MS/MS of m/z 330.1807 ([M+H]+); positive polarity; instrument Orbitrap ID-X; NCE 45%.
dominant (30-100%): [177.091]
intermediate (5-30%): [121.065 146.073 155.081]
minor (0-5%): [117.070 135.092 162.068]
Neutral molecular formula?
C18H23N3O3
Structure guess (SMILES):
COc1cc2c(cc1OC)C(NC(=O)c1cc(C(C)C)[nH]n1)CC2
